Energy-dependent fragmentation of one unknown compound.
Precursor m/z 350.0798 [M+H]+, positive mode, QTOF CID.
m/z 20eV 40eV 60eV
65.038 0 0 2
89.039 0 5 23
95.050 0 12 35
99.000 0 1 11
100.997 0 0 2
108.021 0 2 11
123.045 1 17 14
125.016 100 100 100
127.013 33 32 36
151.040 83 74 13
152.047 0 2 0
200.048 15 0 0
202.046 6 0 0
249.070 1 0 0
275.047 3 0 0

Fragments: 200.048 C9H11ClNO2+, 151.040 C8H7O3+, 125.016 C7H6Cl+, 123.045 C7H7O2+, 95.050 C6H7O+, 89.039 C7H5+
Formula: C17H16ClNO5
Smiles: COc1ccc(O)c(C(=O)N(CC(=O)O)Cc2ccc(Cl)cc2)c1
